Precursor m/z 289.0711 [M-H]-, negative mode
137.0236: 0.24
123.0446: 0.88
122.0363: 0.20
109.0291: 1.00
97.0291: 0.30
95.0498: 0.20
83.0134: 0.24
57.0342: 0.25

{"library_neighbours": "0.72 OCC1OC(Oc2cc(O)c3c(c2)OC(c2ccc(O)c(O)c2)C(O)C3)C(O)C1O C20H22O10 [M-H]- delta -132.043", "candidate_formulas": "C10H21Cl2FN2S (-1.0 ppm), C7H17F2N4O2PS (+2.0 ppm), C15H14O6 (-2.3 ppm), C11H11ClN8 (-3.9 ppm); 23 CHNOPSFCl formulas within 5 ppm", "formula": "C15H14O6", "fragments": "137.0236 C7H5O3-, 123.0446 C7H7O2-, 122.0363 C7H6O2-, 109.0291 C6H5O2-, 97.0291 C5H5O2-, 95.0498 C6H7O-, 57.0342 C3H5O-", "np_class": "Shikimates and Phenylpropanoids > Flavonoids > Flavan-3-ols", "smiles": "Oc1cc(O)c2c(c1)OC(c1ccc(O)c(O)c1)C(O)C2", "reported_from": "Camellia sinensis, Vitis vinifera, Malus pumila and others", "instrument": "Orbitrap ID-X", "collision_energy": "NCE 60%"}
